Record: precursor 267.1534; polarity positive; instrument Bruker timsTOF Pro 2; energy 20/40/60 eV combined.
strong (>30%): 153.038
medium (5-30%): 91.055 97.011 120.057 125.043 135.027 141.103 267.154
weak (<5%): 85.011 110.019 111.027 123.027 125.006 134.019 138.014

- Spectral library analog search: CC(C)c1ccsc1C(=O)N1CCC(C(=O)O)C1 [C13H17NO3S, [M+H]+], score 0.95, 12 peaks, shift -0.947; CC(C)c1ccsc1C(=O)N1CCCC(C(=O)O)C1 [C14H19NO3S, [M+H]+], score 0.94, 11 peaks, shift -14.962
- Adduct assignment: [M+H]+
- Formula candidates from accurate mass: C14H22N2OS (+3.2 ppm), C13H27ClOS (-3.7 ppm), C12H24FO3P (+5.3 ppm), C16H20F2O (-7.9 ppm), C16H23ClO (+8.9 ppm); 15 CHNOPSFCl formulas within 10 ppm
- Identify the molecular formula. C14H22N2OS
- Can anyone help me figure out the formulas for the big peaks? 153.038 C8H9OS+, 141.103 C7H13N2O+, 135.027 C8H7S+, 125.043 C7H9S+
- Ring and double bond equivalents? 5
- Title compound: methyl({1-[3-(propan-2-yl)thiophene-2-carbonyl]pyrrolidin-3-yl}methyl)amine
- Molecular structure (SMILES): s1ccc(C(C)C)c1C(=O)N1CCC(CNC)C1
